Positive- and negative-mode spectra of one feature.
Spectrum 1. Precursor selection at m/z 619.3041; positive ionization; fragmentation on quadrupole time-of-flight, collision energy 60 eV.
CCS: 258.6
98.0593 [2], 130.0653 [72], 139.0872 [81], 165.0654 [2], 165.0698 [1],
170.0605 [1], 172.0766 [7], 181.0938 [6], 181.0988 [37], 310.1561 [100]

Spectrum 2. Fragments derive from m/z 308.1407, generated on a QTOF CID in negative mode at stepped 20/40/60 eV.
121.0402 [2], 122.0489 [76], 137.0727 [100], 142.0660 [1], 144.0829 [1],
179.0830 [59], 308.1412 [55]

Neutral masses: 309.1484 from 619.3041 as [2M+H]+; 309.1480 from 308.1407 as [M-H]-.
{"formula": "C18H19N3O2", "fragments": "from the [M-H]- precursor, 179.0830 C9H11N2O2-, 137.0727 C7H9N2O-, 122.0489 C6H6N2O-", "smiles": "Cc1cc(=O)n(C)cc1NC(=O)CCc1c[nH]c2ccccc12"}
